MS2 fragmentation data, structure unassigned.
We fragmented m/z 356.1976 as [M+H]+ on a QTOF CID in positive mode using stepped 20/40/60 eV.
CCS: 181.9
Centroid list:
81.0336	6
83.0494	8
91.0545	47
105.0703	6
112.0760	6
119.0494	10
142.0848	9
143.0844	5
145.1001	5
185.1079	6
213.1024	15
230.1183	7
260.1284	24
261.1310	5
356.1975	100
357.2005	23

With [M+H]+ as the ion type, we get M = 356.1976 - 1.0073 = 355.1903.
Entry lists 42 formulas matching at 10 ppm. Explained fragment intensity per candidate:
C13H25N9OS +0.1 ppm, 71%
C20H25N3O3 +2.1 ppm, 74%
C15H26ClN7O +4.5 ppm, 68%
C14H26N7O2P +5.0 ppm, 71%
C13H22FN9O2 +6.4 ppm, 71%
The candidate C20H25N3O3 wins on explained fragment intensity; error +2.1 ppm, RDBE 10.
Product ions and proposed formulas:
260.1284 C15H18NO3+, loss of C5H8N2
230.1183 C14H16NO2+, loss of C6H10N2O
213.1024 C13H13N2O+, loss of C7H13NO2
142.0848 C7H12NO2+, loss of C13H14N2O
119.0494 C8H7O+, loss of C12H19N3O2
91.0545 C7H7+, loss of C13H19N3O3; benzyl/tropylium
83.0494 C5H7O+, loss of C15H19N3O2
Fragments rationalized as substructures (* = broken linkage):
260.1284 *Cc1ccc(C(=O)N2CCOCC23CCOC3)cc1
213.1024 *C(=O)c1ccc(Cn2nc(C)cc2C)cc1
142.0848 *N1CCOCC12CCOC2
119.0494 *Cc1ccc(C(*)=O)cc1
Answer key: 6-{4-[(3,5-dimethyl-1H-pyrazol-1-yl)methyl]benzoyl}-2,9-dioxa-6-azaspiro[4.5]decane (C20H25N3O3); SMILES Cc1cc(C)n(Cc2ccc(C(=O)N3CCOCC34CCOC4)cc2)n1
